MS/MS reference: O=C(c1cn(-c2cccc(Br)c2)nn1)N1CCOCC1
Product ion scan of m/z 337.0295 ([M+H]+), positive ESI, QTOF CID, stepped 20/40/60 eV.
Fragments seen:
70.029 18
86.060 16
90.046 14
114.055 21
115.042 28
117.057 92
143.037 18
143.073 40
144.044 13
145.053 100
154.950 16
193.960 17
221.955 67
223.971 67
